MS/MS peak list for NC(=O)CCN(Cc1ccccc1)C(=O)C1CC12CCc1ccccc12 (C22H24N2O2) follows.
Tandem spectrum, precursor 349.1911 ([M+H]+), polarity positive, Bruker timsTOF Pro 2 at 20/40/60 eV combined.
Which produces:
91.0554|647 115.0554|101 120.0818|223 127.0554|133 128.0631|684 129.0706|238 141.0708|53 143.0866|514 152.0634|121 153.0710|417 162.0922|92 171.0815|999 179.1191|367 290.1553|166 332.1659|867 349.1918|54
